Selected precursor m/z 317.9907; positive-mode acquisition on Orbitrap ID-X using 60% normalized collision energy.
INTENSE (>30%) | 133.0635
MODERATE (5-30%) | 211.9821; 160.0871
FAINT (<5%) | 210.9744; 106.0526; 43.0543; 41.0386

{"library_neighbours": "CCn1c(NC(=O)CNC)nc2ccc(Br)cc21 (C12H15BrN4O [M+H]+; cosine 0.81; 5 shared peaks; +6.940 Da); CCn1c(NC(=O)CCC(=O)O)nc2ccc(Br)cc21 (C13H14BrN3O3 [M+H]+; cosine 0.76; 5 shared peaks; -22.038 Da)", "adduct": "[M+H]+", "formula": "C10H12BrN3O2S", "fragments": "211.9821 C7H7BrN3+, 133.0635 C7H7N3+", "rdbe": "6", "groups": "benzene ring, imidazole, aryl bromide", "smiles": "CC(C)S(=O)(=O)n1c(N)nc2ccc(Br)cc21"}
